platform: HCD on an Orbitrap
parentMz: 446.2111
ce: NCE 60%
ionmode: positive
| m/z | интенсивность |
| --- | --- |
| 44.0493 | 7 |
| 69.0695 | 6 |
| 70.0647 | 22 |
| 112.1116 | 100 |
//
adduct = [M+H]+
formula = C23H31N3O4S
fragments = 112.1116 C7H14N+; 70.0647 C4H8N+; 44.0493 C2H6N+
smiles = COC(=O)c1sc2nc(C)c3c(c2c1NC(=O)CN1CCC(C)CC1)CC(C)(C)OC3
